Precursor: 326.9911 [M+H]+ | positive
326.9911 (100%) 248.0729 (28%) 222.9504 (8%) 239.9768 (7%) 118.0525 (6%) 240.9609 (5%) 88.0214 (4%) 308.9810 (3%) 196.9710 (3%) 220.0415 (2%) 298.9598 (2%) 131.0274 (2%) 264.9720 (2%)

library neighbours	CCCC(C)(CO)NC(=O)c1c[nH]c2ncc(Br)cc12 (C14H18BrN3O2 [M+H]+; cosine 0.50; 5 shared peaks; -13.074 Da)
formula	C11H11BrN4OS
neutral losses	H2O (water) to 308.9810, Br (a bromine radical) to 248.0729
smiles	O=c1nc(SCC)[nH]nc1-c1cc(Br)ccc1N
instrument	Orbitrap ID-X
collision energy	20% (normalized)
